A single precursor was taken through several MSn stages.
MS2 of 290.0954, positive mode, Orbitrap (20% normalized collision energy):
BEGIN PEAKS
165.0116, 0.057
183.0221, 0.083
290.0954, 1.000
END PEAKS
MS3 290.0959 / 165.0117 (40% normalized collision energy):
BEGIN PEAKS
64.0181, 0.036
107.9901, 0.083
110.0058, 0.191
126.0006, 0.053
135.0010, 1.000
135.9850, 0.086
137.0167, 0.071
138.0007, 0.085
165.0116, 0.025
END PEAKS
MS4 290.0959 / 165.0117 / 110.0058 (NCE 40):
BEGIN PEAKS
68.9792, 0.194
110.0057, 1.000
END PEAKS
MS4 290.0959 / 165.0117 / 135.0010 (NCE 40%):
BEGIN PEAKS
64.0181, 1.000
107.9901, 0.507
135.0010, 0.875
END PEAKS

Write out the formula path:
C14H16N3O2S+, minus C7H11NO gives C7H5N2OS+, minus C2HNO gives C5H4NS+
C14H16N3O2S+, minus C7H11NO gives C7H5N2OS+, minus CH2O gives C6H3N2S+
adduct: [M+H]+
formula: C14H15N3O2S
smiles: CC(C)(C)c1cc(Cn2cnc3sccc3c2=O)no1
